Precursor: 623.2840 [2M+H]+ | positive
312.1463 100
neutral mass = 311.1382
formula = C16H17N5O2
instrument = Bruker timsTOF Pro 2
collision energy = 20 eV
ccs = 242.1
